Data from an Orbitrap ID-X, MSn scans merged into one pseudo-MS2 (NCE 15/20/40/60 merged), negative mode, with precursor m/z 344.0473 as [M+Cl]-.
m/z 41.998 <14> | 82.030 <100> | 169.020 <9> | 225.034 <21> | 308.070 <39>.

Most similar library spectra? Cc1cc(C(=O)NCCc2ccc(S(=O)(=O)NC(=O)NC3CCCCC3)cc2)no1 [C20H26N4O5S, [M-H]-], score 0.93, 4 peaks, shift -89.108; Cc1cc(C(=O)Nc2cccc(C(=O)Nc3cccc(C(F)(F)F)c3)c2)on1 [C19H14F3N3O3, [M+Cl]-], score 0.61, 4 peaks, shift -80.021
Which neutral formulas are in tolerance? C11H17FNO6P (+0.5 ppm), C13H15N3O4S (-1.4 ppm), C11H9F2N7O2 (-2.2 ppm), C13H21ClFNS2 (-2.9 ppm), C8H18F3N3O2S2 (-4.4 ppm); 29 CHNOPSFCl formulas within 5 ppm
What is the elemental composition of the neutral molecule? C13H15N3O4S
Determine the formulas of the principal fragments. 308.070 C13H14N3O4S-; 225.034 C9H9N2O3S-; 82.030 C4H4NO-; 41.998 CNO-
Identify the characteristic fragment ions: 41.998 = cyanate
Unsaturation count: 8
Anyone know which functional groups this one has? amide, sulfonamide, benzene ring
Structure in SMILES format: Cc1cc(C(=O)NCCc2ccc(S(N)(=O)=O)cc2)no1
